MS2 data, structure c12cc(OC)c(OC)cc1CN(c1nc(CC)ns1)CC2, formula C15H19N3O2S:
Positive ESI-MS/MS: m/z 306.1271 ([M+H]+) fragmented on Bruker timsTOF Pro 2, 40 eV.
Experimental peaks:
strong (>30%): 142.044 [C5H8N3S+] 165.091 [C10H13O2+]
medium (5-30%): 88.022 115.033 [C4H7N2S+] 146.069 150.068 177.083 192.102 [C11H14NO2+]
